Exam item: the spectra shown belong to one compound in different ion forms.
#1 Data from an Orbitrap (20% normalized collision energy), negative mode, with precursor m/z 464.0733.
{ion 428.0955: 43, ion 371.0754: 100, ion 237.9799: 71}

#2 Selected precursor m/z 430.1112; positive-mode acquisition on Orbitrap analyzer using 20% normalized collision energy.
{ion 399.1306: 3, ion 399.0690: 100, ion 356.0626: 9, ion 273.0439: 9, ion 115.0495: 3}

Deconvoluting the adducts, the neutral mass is 429.1039 from 464.0733 as [M+Cl]-; 429.1039 from 430.1112 as [M+H]+.
Q: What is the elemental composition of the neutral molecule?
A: C18H19N7O2S2
Q: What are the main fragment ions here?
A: from the [M+Cl]- precursor, 428.0955 C18H18N7O2S2-, 371.0754 C16H15N6OS2-
Q: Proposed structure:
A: CNC(=O)NC(=O)CSc1nnc(CSc2ccc(C)nn2)n1-c1ccccc1
